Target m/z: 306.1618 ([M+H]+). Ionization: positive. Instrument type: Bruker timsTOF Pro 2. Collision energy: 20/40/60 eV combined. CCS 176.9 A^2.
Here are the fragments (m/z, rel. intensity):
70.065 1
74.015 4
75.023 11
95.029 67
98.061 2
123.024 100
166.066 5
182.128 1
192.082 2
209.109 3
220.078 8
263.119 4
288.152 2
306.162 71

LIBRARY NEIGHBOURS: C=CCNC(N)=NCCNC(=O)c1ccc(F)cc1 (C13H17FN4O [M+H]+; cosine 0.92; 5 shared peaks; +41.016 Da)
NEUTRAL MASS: 305.1540
FORMULA: C16H20FN3O2
SMILES: C1(=O)CCC(CN2CCN(C(=O)c3cccc(F)c3)CC2)N1
NAME: 5-{[4-(3-fluorobenzoyl)piperazin-1-yl]methyl}pyrrolidin-2-one
